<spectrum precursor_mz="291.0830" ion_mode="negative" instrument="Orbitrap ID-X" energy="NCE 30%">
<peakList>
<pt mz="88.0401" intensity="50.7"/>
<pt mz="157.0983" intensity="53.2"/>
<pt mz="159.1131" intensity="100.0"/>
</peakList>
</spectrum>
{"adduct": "[M-H]-", "precursor_ion": "C10H15N2O8-", "fragments": "157.0983 C7H13N2O2-, 88.0401 C3H6NO2-", "formula": "C10H16N2O8", "rdbe": "4", "np_class": "Amino acids and Peptides > Small peptides > Aminoacids", "name": "EDTA", "smiles": "O=C(O)CN(CCN(CC(=O)O)CC(=O)O)CC(=O)O"}
